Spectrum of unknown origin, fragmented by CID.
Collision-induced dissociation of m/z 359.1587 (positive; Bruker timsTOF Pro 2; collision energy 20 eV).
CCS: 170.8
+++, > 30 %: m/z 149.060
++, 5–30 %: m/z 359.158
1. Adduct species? [M+H]+
2. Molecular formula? C17H21F3N2O3
3. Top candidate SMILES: CC(=O)NC1CCC(C(F)(F)F)N(Cc2cccc3c2OCCO3)C1
